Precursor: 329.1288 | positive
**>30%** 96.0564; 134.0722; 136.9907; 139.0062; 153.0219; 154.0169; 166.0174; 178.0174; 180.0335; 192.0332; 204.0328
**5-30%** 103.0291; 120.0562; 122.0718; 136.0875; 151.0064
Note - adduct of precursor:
[M+H]+
What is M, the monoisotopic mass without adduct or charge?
328.1203
Formulas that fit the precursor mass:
C13H17F5N2O2 (+1.5 ppm), C10H18F6N2O3 (-1.9 ppm), C16H17ClN6 (+3.7 ppm), C8H18F2N8O2S (-8.0 ppm), C12H19F3N2O5 (-9.4 ppm); 60 CHNOPSFCl formulas within 10 ppm
Formula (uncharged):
C16H17ClN6
Annotated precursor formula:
C16H18ClN6+
Major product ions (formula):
192.0332 C9H7ClN3+, 180.0335 C8H7ClN3+, 166.0174 C7H5ClN3+, 139.0062 C6H4ClN2+, 136.9907 C6H2ClN2+
Structure, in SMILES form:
N#Cc1cnc(N2CCCC(c3nncn3C3CC3)C2)c(Cl)c1
Which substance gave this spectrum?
5-chloro-6-[3-(4-cyclopropyl-4H-1,2,4-triazol-3-yl)piperidin-1-yl]pyridine-3-carbonitrile
MS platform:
Bruker timsTOF Pro 2
Collision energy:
60 eV
CCS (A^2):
174.2
